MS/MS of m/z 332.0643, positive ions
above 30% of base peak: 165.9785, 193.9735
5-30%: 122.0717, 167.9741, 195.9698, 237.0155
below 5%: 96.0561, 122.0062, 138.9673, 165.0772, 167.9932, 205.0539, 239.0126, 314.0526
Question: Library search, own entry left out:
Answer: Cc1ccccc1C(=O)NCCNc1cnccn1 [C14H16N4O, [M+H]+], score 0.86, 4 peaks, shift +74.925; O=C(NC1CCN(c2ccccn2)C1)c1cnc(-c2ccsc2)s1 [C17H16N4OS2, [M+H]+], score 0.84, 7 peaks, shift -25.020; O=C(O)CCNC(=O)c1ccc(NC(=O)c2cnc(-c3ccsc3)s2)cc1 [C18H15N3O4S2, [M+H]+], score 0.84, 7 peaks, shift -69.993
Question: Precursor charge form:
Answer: [M+H]+
Question: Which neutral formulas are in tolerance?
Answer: C11H14N3O7P (+0.3 ppm), C11H14FN5O2S2 (-0.8 ppm), C14H13N5OS2 (+2.6 ppm), C10H19ClFN3O2S2 (-6.3 ppm), C14H16ClFNO3P (+9.0 ppm); 86 CHNOPSFCl formulas within 10 ppm
Question: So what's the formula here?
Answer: C14H13N5OS2
Question: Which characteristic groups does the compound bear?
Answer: amide, thiophene, thiazole, pyrimidine
Question: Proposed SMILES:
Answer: n1cccnc1NCCNC(=O)c1cnc(-c2cccs2)s1
Question: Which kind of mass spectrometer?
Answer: Bruker timsTOF Pro 2
Question: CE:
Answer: 40 eV
Question: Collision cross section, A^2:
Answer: 178.3
